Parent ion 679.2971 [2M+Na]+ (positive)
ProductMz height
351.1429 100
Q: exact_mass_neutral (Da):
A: 328.1535
Q: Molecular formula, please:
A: C17H20N4O3
Q: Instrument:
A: Bruker timsTOF Pro 2
Q: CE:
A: 20 eV
Q: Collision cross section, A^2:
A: 252.8
